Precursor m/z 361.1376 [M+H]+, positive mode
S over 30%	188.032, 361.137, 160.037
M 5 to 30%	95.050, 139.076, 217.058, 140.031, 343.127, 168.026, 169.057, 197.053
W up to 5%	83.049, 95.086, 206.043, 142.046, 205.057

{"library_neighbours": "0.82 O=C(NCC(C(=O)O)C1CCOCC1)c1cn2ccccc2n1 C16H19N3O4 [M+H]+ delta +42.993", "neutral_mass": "360.1297", "candidate_formulas": "C14H22ClFN6S (+1.1 ppm), C16H19F3N2O4 (+1.8 ppm), C15H24ClF3O4 (-3.3 ppm); 97 CHNOPSFCl formulas within 10 ppm", "formula": "C16H19F3N2O4", "smiles": "C1(C(CNC(=O)c2ccc(C(F)(F)F)nc2C)C(=O)O)CCOCC1", "name": "3-{[2-methyl-6-(trifluoromethyl)pyridin-3-yl]formamido}-2-(oxan-4-yl)propanoic acid", "instrument": "Bruker timsTOF Pro 2", "collision_energy": "stepped 20/40/60 eV", "ccs": "184.6"}
